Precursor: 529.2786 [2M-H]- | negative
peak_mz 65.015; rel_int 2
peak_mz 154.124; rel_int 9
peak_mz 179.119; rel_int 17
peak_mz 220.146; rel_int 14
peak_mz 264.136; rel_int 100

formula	C13H19N3O3
fragments	264.136 C13H18N3O3-, 220.146 C12H18N3O-, 154.124 C9H16NO-
name	3-(1-methylcycloheptaneamido)-1H-pyrazole-5-carboxylic acid
smiles	O=C(O)c1cc(NC(=O)C2(C)CCCCCC2)n[nH]1
instrument	Bruker timsTOF Pro 2
collision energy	stepped 20/40/60 eV
ccs	247.9
